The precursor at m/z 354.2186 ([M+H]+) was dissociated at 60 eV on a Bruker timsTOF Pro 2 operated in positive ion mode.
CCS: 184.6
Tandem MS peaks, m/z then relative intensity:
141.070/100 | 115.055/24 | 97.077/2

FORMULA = C21H27N3O2
SMILES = O=C(CN1CCN(Cc2cccc3ccccc23)CC1)N1CCOCC1
